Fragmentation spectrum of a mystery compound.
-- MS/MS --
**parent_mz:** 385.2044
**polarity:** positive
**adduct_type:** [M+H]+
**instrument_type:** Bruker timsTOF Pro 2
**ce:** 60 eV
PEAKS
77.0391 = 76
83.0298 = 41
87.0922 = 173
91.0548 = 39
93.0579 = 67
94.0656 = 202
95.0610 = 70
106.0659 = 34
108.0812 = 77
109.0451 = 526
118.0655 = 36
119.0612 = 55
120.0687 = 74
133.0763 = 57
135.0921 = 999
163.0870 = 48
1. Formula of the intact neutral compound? C21H25FN4O2
2. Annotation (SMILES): Cn1ncc2c1CC(C(=O)N1CCN(C(=O)Cc3ccccc3F)CC1)CC2
